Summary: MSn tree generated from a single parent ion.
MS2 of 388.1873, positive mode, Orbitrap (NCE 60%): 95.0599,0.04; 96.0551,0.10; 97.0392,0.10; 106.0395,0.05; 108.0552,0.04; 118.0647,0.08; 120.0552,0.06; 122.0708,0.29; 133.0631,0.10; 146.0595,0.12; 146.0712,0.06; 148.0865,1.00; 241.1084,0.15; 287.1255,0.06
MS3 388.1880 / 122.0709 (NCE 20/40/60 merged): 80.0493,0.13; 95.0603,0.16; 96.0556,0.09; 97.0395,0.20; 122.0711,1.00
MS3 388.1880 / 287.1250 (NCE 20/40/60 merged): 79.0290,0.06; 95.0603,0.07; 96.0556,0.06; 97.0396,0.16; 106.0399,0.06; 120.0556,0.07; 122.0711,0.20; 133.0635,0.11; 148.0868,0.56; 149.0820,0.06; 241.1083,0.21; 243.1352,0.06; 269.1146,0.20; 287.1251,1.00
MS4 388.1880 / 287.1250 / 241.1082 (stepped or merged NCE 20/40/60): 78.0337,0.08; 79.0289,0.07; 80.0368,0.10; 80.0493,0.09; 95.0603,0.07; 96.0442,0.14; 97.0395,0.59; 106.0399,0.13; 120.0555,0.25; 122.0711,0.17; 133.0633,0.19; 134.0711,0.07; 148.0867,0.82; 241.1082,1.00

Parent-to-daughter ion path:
C21H22N7O+, minus C15H14N4O gives C6H8N3+
Question: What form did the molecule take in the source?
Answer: [M+H]+
Question: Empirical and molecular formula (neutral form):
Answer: C21H21N7O
Question: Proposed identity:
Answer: 1-{6-[4-(PYRIMIDIN-2-YL)PIPERAZIN-1-YL]PYRIDAZINE-3-CARBONYL}-2,3-DIHYDRO-1H-INDOLE
Question: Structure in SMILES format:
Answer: O=C(c1ccc(N2CCN(c3ncccn3)CC2)nn1)N1CCc2ccccc21
